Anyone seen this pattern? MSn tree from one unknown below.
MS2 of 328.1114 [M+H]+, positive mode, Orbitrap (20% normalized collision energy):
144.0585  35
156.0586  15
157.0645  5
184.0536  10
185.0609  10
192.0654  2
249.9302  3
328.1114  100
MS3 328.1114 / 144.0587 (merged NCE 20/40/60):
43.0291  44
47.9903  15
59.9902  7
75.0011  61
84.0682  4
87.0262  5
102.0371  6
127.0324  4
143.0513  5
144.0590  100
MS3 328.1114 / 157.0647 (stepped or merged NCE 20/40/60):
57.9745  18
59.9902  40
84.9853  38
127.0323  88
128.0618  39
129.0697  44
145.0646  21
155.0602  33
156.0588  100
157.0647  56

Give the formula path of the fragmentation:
C17H18N3O2S+, minus C12H8O2 gives C5H10N3S+
C17H18N3O2S+, minus C6H9N3OS gives C11H9O+
- Which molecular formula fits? C17H17N3O2S
- Which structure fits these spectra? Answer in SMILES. CC(C)c1nnc(NC(=O)COc2ccc3ccccc3c2)s1
